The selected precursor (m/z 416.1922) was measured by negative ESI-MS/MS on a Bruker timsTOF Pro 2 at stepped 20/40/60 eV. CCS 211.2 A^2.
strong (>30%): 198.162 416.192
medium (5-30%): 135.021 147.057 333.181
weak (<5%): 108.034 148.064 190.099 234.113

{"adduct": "[M-H]-", "neutral_mass": "417.1988", "formula": "C18H26F3N5O3", "precursor_ion": "C18H25F3N5O3-", "smiles": "N(C(=O)CN1CCN(C(=O)Nc2ccc(OCC(F)(F)F)nc2)CC1)C(C)CC"}
